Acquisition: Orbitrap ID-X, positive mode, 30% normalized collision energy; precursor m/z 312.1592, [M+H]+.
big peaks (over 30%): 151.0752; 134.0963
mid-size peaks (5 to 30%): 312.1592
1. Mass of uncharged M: 311.1521
2. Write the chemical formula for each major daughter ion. 151.0752 C9H11O2+; 134.0963 C9H12N+
3. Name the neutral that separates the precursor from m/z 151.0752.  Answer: C10H11NO
4. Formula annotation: C19H21NO3
5. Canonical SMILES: COc1ccc(CC(=O)Nc2ccc3c(c2)CCC3)cc1OC
